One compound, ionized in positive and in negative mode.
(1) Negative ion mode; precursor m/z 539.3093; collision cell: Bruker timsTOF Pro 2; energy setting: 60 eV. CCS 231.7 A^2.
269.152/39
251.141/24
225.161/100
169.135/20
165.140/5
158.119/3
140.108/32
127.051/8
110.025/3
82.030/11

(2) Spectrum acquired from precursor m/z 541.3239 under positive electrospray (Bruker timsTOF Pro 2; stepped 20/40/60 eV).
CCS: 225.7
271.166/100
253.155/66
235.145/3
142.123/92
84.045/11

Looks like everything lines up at 270.1583 from 539.3093 as [2M-H]-; 270.1583 from 541.3239 as [2M+H]+ neutral.
- Which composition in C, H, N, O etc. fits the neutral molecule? C13H22N2O4
- Major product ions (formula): from the [2M+H]+ precursor, 271.166 C13H23N2O4+; 253.155 C13H21N2O3+; 235.145 C13H19N2O2+; 142.123 C8H16NO+; 84.045 C4H6NO+
- What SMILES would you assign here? CC(C)CC(CNC(=O)C1CCC(=O)N1)CC(=O)O
